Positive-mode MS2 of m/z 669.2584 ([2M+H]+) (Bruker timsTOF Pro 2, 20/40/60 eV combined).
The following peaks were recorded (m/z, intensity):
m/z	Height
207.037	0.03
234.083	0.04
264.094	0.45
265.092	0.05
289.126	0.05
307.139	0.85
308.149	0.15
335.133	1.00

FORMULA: C16H16F2N4O2
SMILES: C1CCN(C(=O)c2ccn(-c3cc(F)cc(F)c3)n2)C(C)C(=O)N1
